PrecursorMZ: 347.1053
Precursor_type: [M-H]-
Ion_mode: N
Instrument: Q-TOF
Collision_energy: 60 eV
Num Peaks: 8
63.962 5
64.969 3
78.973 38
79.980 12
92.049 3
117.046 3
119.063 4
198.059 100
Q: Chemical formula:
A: C17H20N2O4S
Q: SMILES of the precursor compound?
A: Cc1ccnc(CNS(=O)(=O)c2cc(C(=O)O)ccc2C(C)C)c1
